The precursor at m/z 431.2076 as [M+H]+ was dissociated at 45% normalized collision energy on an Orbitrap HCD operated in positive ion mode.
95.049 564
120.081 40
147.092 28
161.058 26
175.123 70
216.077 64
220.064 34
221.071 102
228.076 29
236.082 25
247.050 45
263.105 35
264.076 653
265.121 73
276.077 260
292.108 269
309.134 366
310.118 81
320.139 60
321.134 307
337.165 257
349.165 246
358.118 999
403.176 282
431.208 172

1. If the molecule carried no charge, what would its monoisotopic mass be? 430.2005
2. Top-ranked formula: C25H26N4O3
3. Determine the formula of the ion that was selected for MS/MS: C25H27N4O3+
4. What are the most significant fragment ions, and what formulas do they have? 403.176 C23H23N4O3+; 358.118 C21H16N3O3+; 321.134 C18H17N4O2+; 309.134 C17H17N4O2+; 292.108 C17H14N3O2+; 276.077 C16H10N3O2+; 264.076 C15H10N3O2+; 95.049 C6H7O+
5. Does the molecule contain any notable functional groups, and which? amide; benzene ring; furan; pyrimidine
6. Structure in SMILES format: C(NC(=O)c1ccc2c(=O)n(-c3ccccc3)c(N(CC)CC)nc2c1)c1ccc(C)o1
